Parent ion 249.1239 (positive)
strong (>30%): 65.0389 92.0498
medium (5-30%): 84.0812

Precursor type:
[M+H]+
Give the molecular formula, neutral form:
C13H16N2O3
Structural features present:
carboxylic acid; amide; pyridine; piperidine
Any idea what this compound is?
1-(6-methylpyridine-2-carbonyl)piperidine-2-carboxylic acid
Structure, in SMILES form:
Cc1cccc(C(=O)N2CCCCC2C(=O)O)n1
Instrument:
Bruker timsTOF Pro 2
Energy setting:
60 eV
Collision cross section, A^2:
154.2
